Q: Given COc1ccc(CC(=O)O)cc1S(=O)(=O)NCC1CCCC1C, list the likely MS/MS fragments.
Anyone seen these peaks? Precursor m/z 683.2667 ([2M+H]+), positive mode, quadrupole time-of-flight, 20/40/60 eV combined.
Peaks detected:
# Peak m/z,rel. int.,ion
97.101,0.047,C7H13+
181.048,0.082,
229.018,0.319,C9H9O5S+
342.136,1.000,C16H24NO5S+
CCS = 249.0
